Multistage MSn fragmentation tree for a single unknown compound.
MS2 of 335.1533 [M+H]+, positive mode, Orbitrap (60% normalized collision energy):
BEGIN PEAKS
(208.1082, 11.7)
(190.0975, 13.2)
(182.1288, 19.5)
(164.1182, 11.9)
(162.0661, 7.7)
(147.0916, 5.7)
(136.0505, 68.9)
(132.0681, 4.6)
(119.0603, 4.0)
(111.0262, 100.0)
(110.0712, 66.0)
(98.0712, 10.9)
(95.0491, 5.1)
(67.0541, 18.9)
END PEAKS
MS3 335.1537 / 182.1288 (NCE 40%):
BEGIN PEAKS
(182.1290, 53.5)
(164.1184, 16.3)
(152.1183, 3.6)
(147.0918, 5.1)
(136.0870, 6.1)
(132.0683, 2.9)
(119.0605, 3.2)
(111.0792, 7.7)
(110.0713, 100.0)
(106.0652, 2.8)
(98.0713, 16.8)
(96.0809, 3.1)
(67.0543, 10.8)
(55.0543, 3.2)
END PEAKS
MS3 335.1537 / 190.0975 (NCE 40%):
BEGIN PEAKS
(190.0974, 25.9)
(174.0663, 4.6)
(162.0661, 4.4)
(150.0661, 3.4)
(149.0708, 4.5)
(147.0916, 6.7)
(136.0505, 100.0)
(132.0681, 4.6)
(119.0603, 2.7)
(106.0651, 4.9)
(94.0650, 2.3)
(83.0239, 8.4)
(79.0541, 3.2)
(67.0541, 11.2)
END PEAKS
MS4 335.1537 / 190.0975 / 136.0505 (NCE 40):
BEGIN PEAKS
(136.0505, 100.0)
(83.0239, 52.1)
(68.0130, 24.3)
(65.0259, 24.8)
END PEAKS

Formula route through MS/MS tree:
C16H23N4O2S+, minus C7H7NOS gives C9H16N3O+
C16H23N4O2S+, minus C6H11NOS gives C10H12N3O+, minus C4H6 gives C6H6N3O+
Question: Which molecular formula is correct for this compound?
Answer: C16H22N4O2S
Question: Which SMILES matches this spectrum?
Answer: CC(NC(=O)Nc1cc(C2CCCOC2)nn1C)c1cccs1
